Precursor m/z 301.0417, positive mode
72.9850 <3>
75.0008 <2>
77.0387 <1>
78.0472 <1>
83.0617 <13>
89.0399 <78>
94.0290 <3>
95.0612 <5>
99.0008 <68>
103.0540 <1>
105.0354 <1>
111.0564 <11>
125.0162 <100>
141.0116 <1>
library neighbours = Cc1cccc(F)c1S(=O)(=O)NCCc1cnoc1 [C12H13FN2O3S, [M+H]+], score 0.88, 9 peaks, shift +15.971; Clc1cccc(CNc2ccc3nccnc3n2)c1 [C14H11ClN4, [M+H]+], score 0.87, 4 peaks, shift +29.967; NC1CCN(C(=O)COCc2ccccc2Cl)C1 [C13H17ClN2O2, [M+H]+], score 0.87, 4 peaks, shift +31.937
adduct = [M+H]+
candidate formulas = C12H13ClN2O3S (+2.9 ppm), C9H13FO8S (+9.7 ppm), C15H6F6 (-9.8 ppm); 74 CHNOPSFCl formulas within 10 ppm
formula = C12H13ClN2O3S
fragments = 111.0564 C5H7N2O+, 95.0612 C5H7N2+, 89.0399 C7H5+, 83.0617 C4H7N2+
smiles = Cc1cccc(Cl)c1S(=O)(=O)NCCc1cnoc1
instrument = Bruker timsTOF Pro 2
collision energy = 60 eV
ccs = 164.6
